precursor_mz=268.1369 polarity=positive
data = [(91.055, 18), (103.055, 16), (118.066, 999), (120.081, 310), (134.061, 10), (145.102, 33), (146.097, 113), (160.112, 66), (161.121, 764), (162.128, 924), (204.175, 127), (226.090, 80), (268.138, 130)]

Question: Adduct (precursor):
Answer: [M+H-NH3]+
Question: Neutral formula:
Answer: C14H24N2O2S
Question: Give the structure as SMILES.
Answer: C(CC)S(=O)(=O)NCC(N)c1ccc(C(C)C)cc1
Question: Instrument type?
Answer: Bruker timsTOF Pro 2
Question: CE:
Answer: 20 eV
Question: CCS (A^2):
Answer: 176.6
